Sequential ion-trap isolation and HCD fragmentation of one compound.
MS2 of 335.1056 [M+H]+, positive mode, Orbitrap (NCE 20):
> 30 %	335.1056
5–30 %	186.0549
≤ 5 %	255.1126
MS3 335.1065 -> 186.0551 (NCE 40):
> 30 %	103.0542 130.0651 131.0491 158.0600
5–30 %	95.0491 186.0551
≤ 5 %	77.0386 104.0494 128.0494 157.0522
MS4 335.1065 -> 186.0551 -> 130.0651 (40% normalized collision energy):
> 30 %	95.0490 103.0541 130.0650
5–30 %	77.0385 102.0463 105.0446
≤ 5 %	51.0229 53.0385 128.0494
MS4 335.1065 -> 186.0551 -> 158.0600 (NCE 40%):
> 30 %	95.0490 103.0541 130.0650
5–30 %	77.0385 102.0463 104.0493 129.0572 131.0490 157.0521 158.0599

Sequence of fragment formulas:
C16H19N2O4S+ -(C5H11NO2S)-> C11H8NO2+ -(C2O2)-> C9H8N+
C16H19N2O4S+ -(C5H11NO2S)-> C11H8NO2+ -(CO)-> C10H8NO+
Q: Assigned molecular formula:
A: C16H18N2O4S
Q: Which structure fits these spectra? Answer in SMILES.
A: Cc1nc(-c2ccco2)ccc1C(=O)N1CCC(S(C)(=O)=O)C1
